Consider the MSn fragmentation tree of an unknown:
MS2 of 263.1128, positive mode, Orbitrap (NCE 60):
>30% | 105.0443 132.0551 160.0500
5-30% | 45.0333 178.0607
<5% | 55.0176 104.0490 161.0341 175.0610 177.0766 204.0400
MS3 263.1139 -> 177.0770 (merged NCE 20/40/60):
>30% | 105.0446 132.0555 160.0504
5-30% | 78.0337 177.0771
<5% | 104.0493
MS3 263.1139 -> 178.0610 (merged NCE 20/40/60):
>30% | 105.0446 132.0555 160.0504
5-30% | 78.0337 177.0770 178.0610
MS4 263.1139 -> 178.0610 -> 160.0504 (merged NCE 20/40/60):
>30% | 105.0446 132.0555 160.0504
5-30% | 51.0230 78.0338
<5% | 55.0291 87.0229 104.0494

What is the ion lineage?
C12H15N4O3+ -(C4H6O2)-> C8H9N4O+
Adduct: [M+H]+
Formula: C12H14N4O3
Smiles: COCCC(=O)Nc1ccc2[nH]nc(C(N)=O)c2c1
